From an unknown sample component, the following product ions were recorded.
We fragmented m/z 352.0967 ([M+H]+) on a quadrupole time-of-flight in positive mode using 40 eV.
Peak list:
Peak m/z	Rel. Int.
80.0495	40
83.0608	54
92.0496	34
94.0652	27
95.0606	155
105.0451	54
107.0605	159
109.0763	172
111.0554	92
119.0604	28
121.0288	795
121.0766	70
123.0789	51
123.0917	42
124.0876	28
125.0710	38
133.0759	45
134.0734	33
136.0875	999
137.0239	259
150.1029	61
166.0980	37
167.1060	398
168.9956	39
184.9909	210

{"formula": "C15H17N3O5S", "name": "4-(1,3-dioxaindane-5-sulfonyl)-2-(1-methyl-1H-pyrazol-4-yl)morpholine", "smiles": "Cn1cc(C2CN(S(=O)(=O)c3ccc4c(c3)OCO4)CCO2)cn1"}
